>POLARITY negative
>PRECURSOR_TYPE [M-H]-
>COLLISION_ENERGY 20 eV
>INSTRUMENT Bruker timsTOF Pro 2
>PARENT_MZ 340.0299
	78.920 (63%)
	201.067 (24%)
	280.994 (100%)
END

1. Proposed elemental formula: C13H16BrN3O3
2. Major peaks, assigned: 280.994 C11H10BrN2O2-, 201.067 C11H9N2O2-, 78.920 Br-
3. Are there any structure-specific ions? 78.920 = bromide
4. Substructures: amide, alcohol, pyridine, piperidine, aryl bromide
5. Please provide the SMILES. NC(=O)CC1(O)CCCN(C(=O)c2ccncc2Br)C1
